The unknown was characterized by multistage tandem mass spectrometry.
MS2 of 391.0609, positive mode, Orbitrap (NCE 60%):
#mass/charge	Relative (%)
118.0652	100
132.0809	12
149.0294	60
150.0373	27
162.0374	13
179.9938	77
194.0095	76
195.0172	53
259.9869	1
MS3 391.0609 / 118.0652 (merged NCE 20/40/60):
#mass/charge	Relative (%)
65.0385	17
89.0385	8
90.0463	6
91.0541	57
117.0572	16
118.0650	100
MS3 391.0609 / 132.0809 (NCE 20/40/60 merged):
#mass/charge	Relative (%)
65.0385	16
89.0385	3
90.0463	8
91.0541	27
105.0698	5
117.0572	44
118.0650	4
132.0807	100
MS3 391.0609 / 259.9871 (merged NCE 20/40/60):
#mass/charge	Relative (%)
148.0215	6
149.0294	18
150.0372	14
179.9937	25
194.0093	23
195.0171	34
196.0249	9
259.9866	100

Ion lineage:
C18H19N2O2S3+, minus C10H11NO2S3 gives C8H8N+
C18H19N2O2S3+, minus C9H9NO2S3 gives C9H10N+
C18H19N2O2S3+, minus C9H9N gives C9H10NO2S3+
1. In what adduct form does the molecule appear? [M+H]+
2. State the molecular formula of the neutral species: C18H18N2O2S3
3. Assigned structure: Cc1csc(-c2cc(S(=O)(=O)N3c4ccccc4CC3C)c(C)s2)n1
